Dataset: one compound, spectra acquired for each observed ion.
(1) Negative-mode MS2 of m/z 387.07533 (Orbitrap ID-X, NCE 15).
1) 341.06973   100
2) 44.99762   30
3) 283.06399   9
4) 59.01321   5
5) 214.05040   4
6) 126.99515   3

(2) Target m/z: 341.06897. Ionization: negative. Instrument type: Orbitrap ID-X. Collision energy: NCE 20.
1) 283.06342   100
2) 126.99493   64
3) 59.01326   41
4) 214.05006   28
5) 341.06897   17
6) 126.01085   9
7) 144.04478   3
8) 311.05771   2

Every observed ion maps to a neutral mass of 342.0771 from 387.07533 as [M+HCOO]-; 342.0762 from 341.06897 as [M-H]-.
Q: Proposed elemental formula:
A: C18H15ClN2O3
Q: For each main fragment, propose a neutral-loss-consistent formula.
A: from the [M+HCOO]- precursor, 341.06973 C18H14ClN2O3-; 214.05040 C12H8NO3-; 126.99515 C6H4ClO-; 59.01321 C2H3O2-
Q: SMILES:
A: O=C(COc1ccc(Cl)cc1)NCc1cncc(-c2ccco2)c1
